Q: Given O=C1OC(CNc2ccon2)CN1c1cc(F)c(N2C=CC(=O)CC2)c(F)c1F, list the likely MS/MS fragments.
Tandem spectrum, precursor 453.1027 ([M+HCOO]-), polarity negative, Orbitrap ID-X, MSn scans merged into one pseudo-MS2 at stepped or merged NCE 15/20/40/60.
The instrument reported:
intense [over 30%]: 44.998 [CHO2-] / 363.106 [C17H14F3N4O2-]
moderate [5 to 30%]: 68.014 [C3H2NO-] / 81.045 [C4H5N2-] / 109.040 [C5H5N2O-] / 241.058 / 247.068 / 267.074
